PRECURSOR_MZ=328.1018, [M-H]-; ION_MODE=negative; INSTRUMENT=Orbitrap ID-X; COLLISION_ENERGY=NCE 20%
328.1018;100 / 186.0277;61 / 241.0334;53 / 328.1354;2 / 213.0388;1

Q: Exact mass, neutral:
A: 329.1100
Q: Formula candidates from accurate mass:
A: C10H21ClFN5O2S (+0.7 ppm), C10H18ClF6N3 (-0.8 ppm), C12H18F3NO6 (+1.4 ppm), C13H14F3N5O2 (-2.7 ppm), C10H23N3O5S2 (+3.5 ppm); 28 CHNOPSFCl formulas within 5 ppm
Q: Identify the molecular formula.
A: C13H14F3N5O2
Q: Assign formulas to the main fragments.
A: 186.0277 C7H3F3N3-
Q: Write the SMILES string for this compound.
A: O=C(NCc1nnc2cc(C(F)(F)F)ccn12)N1CCOCC1
